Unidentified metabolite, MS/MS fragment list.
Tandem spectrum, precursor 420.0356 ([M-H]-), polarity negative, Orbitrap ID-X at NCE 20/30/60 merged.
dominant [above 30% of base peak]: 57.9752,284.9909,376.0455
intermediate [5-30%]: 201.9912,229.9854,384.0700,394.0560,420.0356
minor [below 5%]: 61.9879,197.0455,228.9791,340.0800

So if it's [M-H]-, the molecule itself is 420.0356 + 1.0073 = 421.0429 Da.
formula_candidates=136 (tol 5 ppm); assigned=C22H15NO4S2; error=-3.3 ppm; rdbe=16
Reading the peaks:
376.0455 C21H14NO2S2-, loss of carbon dioxide (CO2)
284.9909 C14H7NO2S2-, loss of C8H7O2
57.9752 CNS-, loss of C21H14O4S
Substructure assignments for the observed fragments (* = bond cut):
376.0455 *c1ccc(-c2ccc(C=C3SC(=S)N(Cc4ccccc4)C3=O)o2)cc1
284.9909 *c1ccc(-c2ccc(C=C3SC(=S)N(*)C3=O)o2)cc1
What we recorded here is Leukadherin-1, with formula C22H15NO4S2 and SMILES O=C(O)c1ccc(-c2ccc(C=C3SC(=S)N(Cc4ccccc4)C3=O)o2)cc1.
Alternative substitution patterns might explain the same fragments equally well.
